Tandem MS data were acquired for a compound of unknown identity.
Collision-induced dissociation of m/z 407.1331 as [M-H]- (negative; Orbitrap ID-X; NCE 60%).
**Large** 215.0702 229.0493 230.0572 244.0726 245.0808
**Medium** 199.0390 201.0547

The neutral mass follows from [M-H]- as 407.1331 + 1.0073 = 408.1404 Da.
5 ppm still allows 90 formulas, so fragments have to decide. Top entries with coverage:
C19H27F3O2S2 -0.2 ppm, 100%
C21H25FO5S -0.7 ppm, 100%
C24H24O4S +2.1 ppm, 100%
C20H24O9 -4.1 ppm, 100%
Parsimony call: C20H24O9 (-4.1 ppm, RDBE 9) beats C24H24O4S, which covers the fragments equally but needs more heteroatom kinds.
Fragment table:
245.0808 C14H13O4-, loss of an anhydrohexose (C6H10O5)
244.0726 C14H12O4-, loss of C6H11O5
230.0572 C13H10O4-, loss of C7H13O5
229.0493 C13H9O4-, loss of C7H14O5
215.0702 C13H11O3-, loss of C7H12O6
201.0547 C12H9O3-, loss of C8H14O6
199.0390 C12H7O3-, loss of C8H16O6
Cleavage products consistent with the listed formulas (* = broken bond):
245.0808 *Oc1cc(OC)c2c(O)c(C(C)=O)c(C)cc2c1
244.0726 *Oc1cc(OC)c2c(O)c(C(C)=O)c(C)cc2c1
201.0547 *Oc1cc(OC)c2c(O)c(*)c(C)cc2c1
199.0390 *Oc1cc(OC)c2c(O)c(*)c(C)cc2c1
Taken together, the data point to Tinnevellin glucoside (C20H24O9; COc1cc(OC2OC(CO)C(O)C(O)C2O)cc2cc(C)c(C(C)=O)c(O)c12).
Closely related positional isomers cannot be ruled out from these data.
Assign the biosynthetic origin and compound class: Polyketides / Naphthalenes / Naphthalenes and derivatives
What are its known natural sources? Senna alexandrina
